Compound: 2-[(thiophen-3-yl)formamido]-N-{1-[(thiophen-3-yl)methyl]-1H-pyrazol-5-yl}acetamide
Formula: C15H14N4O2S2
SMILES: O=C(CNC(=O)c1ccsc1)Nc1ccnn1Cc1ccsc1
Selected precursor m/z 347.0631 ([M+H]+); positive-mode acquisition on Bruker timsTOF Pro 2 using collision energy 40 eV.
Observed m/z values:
97.012	100	C5H5S+
110.991	11	C5H3OS+
96.057	9	C4H6N3+
180.060	7	C8H10N3S+
